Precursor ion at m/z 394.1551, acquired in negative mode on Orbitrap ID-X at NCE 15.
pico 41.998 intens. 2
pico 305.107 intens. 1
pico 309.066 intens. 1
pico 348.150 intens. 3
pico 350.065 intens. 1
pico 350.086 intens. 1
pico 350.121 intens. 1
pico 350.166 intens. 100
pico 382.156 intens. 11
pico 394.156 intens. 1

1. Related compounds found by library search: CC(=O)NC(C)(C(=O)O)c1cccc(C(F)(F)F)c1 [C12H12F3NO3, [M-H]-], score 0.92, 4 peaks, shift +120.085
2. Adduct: [M-H]-
3. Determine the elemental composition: C19H26ClN3O4
4. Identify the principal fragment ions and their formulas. 382.156 C18H25ClN3O4-, 350.166 C18H25ClN3O2-
5. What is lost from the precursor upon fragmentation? CO2 (carbon dioxide) to 350.166
6. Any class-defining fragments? 41.998 = cyanate
7. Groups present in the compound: carboxylic acid; amide; urea; benzene ring; piperidine; aryl chloride
8. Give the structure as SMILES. c1cc(C(CC)(NC(=O)C2CCN(C(=O)N(C)C)CC2)C(=O)O)ccc1Cl
